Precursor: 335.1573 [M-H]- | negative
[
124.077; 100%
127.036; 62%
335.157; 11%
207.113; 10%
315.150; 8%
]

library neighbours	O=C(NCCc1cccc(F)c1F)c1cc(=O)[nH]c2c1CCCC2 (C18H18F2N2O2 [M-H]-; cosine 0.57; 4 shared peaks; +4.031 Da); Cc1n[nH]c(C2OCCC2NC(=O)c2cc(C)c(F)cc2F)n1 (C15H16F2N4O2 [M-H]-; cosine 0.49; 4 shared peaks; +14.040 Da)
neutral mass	336.1649
formula	C18H22F2N2O2
fragments	315.150 C18H20FN2O2-; 207.113 C11H15N2O2-; 127.036 C7H5F2-; 124.077 C7H10NO-
smiles	O=C(Cc1cc(F)ccc1F)NC1CCCC(C(=O)NC2CC2)C1
name	N-cyclopropyl-3-[2-(2,5-difluorophenyl)acetamido]cyclohexane-1-carboxamide
instrument	Bruker timsTOF Pro 2
collision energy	20 eV
ccs	179.4
